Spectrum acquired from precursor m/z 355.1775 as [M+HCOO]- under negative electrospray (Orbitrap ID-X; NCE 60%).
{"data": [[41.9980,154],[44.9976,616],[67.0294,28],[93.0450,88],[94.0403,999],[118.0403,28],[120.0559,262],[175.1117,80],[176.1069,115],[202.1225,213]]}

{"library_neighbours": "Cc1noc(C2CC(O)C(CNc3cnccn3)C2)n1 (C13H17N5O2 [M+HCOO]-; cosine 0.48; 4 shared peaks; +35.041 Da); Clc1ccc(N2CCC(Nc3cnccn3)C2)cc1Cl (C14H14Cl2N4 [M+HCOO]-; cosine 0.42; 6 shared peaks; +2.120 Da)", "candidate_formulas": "C18H22N4O (-0.2 ppm), C18H30S2 (+1.3 ppm), C13H22F4N4 (+4.0 ppm), C11H19FN10 (+4.8 ppm), C15H28F2O2S (+4.8 ppm); 12 CHNOPSFCl formulas within 5 ppm", "formula": "C18H22N4O", "fragments": "41.9980 CNO-", "diagnostic_ions": "41.9980 = cyanate", "smiles": "CC(C)(C)c1ccc(C(=O)N2CC(Nc3ccncn3)C2)cc1", "name": "N-[1-(4-tert-butylbenzoyl)azetidin-3-yl]pyrimidin-4-amine"}
